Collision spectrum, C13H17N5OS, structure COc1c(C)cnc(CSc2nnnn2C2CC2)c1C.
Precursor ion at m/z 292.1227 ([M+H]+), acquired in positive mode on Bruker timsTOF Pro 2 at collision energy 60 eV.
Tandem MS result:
strong (>30%): 166.0326 106.0658 79.0552 77.0394
medium (5-30%): 182.0641 150.0919 136.0764 135.0683 122.0968 121.0883 121.0527 120.0813 109.0656 93.0578 92.0501 91.0550
CCS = 167.4
